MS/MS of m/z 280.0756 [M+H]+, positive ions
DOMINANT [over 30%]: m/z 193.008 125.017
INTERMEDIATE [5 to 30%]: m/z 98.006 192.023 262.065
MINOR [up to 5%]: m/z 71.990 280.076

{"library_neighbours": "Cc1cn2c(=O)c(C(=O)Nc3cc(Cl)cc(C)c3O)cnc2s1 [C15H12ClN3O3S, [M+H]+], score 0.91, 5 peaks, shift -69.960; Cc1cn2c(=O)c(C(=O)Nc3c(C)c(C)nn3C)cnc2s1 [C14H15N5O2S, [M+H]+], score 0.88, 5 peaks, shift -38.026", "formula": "C12H13N3O3S", "fragments": "262.065 C12H12N3O2S+, 193.008 C8H5N2O2S+, 192.023 C8H6N3OS+, 125.017 C5H5N2S+", "smiles": "n1cc(C(=O)NC(C=C)CO)c(=O)n2cc(C)sc12", "instrument": "Bruker timsTOF Pro 2", "collision_energy": "20/40/60 eV combined", "ccs": "159.4"}
